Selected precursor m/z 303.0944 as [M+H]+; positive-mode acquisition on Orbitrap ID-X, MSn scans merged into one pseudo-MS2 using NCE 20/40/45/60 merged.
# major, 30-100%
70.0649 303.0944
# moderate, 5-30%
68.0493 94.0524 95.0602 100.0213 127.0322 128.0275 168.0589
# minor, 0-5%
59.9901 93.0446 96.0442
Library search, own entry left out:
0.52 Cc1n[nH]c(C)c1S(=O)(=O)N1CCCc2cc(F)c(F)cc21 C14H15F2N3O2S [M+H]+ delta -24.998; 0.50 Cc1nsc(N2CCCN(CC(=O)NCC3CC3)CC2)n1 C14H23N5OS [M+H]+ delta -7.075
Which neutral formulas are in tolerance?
C11H18N4O2S2 (0.0 ppm), C17H16FO2P (-0.2 ppm), C11H10N8O3 (-1.5 ppm); 27 CHNOPSFCl formulas within 5 ppm
Determine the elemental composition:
C11H18N4O2S2
What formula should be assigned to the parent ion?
C11H19N4O2S2+
Peak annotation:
168.0589 C7H10N3S+, 128.0275 C4H6N3S+, 127.0322 C5H7N2S+, 100.0213 C4H6NS+, 95.0602 C5H7N2+, 70.0649 C4H8N+, 68.0493 C4H6N+, 59.9901 CH2NS+
Key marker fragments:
70.0649 = pyrrolinium (proline/pyrrolidine immonium)
Give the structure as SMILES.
Cc1nsc(N2CCC(N(C)S(=O)(=O)C3CC3)C2)n1
Name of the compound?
N-methyl-N-[1-(3-methyl-1,2,4-thiadiazol-5-yl)pyrrolidin-3-yl]cyclopropanesulfonamide
